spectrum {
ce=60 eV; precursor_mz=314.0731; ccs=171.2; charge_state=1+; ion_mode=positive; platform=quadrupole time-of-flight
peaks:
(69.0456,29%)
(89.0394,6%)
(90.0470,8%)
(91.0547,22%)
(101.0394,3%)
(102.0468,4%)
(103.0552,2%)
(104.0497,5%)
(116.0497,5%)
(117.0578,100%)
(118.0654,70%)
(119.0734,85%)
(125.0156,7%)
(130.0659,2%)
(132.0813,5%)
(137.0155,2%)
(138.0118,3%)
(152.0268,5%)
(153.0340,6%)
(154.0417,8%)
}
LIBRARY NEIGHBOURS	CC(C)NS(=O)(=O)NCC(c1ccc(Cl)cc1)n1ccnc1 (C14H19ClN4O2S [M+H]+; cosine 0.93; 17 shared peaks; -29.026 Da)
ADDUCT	[M+H]+
CANDIDATE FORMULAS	C13H16ClN3O2S (+2.1 ppm), C11H12FN5O3S (+4.3 ppm), C7H16F4N3O2PS (+6.8 ppm), C7H16Cl2F3N5O (-8.2 ppm), C11H15ClF3N3S (+9.9 ppm); 64 CHNOPSFCl formulas within 10 ppm
FORMULA	C13H16ClN3O2S
GROUPS	sulfonamide, benzene ring, imidazole, aryl chloride
SMILES	CCS(=O)(=O)NCC(c1ccc(Cl)cc1)n1ccnc1
